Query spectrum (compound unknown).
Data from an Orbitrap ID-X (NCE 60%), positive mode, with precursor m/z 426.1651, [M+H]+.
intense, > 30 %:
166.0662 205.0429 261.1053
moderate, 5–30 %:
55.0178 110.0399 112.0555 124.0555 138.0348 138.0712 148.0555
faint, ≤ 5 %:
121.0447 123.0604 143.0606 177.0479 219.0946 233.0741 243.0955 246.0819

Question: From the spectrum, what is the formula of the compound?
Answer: C23H24FN3O2S
Question: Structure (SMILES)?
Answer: CCc1c(C#N)c(SCCC(=O)Nc2ccc(F)cc2)nc2c1C(=O)CC(C)(C)C2
